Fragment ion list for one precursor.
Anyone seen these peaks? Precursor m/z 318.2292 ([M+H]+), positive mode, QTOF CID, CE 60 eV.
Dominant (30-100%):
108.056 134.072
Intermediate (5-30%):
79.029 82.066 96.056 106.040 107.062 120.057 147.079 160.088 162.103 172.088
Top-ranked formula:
C17H27N5O
Structure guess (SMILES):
CC1CN(C(=O)C2CCN(c3cnccn3)CC2)CC1N(C)C
